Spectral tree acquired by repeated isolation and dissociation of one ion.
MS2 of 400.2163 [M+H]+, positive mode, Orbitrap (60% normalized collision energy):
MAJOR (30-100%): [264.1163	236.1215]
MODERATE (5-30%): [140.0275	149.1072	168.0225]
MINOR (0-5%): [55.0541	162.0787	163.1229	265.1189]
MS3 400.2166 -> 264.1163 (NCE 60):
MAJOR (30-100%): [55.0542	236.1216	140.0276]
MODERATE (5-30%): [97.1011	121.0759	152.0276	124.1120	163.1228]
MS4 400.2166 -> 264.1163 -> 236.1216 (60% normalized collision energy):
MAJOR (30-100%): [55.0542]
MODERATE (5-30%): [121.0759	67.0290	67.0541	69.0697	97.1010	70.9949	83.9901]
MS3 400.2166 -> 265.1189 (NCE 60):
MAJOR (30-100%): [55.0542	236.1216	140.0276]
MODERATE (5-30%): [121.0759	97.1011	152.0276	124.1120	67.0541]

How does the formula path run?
C21H30N5OS+ -(C8H12N2)-> C13H18N3OS+ -(CO)-> C12H18N3S+
formula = C21H29N5OS
smiles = CCC1CCCCN1c1cc(SCC(=O)Nc2ccc(N(C)C)cc2)ncn1
name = N-[4-(DIMETHYLAMINO)PHENYL]-2-{[6-(2-ETHYLPIPERIDIN-1-YL)PYRIMIDIN-4-YL]SULFANYL}ACETAMIDE
